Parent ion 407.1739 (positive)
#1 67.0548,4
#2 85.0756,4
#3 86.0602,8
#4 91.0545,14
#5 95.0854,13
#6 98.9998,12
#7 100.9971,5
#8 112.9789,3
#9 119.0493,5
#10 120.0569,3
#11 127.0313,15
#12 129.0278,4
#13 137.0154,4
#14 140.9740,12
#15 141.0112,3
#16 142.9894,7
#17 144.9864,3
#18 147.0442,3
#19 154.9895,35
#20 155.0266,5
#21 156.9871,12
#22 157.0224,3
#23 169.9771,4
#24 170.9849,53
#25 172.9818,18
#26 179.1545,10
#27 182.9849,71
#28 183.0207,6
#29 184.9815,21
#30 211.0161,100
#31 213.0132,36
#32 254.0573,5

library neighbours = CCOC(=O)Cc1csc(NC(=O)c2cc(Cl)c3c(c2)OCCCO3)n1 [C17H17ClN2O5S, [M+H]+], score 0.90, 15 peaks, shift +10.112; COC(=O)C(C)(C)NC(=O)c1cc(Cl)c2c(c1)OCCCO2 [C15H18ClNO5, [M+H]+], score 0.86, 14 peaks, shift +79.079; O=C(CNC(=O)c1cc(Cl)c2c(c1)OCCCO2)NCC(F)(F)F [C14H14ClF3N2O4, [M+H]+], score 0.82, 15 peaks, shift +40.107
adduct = [M+H]+
formula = C21H27ClN2O4
fragments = 211.0161 C10H8ClO3+, 182.9849 C8H4ClO3+, 170.9849 C7H4ClO3+, 154.9895 C7H4ClO2+, 127.0313 C7H8Cl+, 98.9998 C5H4Cl+, 95.0854 C7H11+, 91.0545 C7H7+
groups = amide; benzene ring; piperazine; aryl chloride
smiles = N1(C(=O)c2cc(Cl)c3c(c2)OCCCO3)CCN(C(C)=O)C2(CCCCC2)C1
instrument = Bruker timsTOF Pro 2
collision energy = 60 eV
ccs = 197.4
